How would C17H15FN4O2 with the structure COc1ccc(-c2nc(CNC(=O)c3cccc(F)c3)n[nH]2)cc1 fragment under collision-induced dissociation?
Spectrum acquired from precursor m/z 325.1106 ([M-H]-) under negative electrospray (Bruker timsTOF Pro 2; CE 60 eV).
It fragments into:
m/z, Height, Annotation
118.030, 1000, C7H4NO-
131.037, 95, 
138.036, 56, C7H5FNO-
142.031, 114, 
